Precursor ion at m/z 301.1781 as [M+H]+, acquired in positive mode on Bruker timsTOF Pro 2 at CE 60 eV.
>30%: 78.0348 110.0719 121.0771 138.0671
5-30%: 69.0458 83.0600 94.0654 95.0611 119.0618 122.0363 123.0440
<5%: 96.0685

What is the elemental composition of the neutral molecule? C15H20N6O
Suggested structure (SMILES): Cc1cc(NC(=O)N2CCN(c3ccccn3)CC2)nn1C
